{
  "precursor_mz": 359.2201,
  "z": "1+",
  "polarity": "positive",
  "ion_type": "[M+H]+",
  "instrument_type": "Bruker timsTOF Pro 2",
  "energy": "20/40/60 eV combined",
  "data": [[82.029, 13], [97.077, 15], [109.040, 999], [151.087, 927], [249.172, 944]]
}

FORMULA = C18H26N6O2
NAME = 2-(3-cyclopropyl-1,2,4-oxadiazol-5-yl)-1-methyl-4-[5-methyl-1-(propan-2-yl)-1H-pyrazole-4-carbonyl]piperazine
SMILES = Cc1c(C(=O)N2CCN(C)C(c3nc(C4CC4)no3)C2)cnn1C(C)C
